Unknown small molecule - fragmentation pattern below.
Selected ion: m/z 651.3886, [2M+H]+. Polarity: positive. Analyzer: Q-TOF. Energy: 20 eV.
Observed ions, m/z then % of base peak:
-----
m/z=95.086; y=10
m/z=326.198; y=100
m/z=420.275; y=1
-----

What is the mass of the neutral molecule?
325.1903
Composition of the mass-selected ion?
C36H47N10O2+
Product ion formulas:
326.198 C18H24N5O+; 95.086 C7H11+
What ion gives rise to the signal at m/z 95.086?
C7H11+
Formula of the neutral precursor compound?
C18H23N5O
Rings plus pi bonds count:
10
Detected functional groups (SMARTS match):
urea; benzene ring
Candidate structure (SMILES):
CC(NC(=O)NC(C1CC1)C1CC1)c1cccc(-n2cncn2)c1
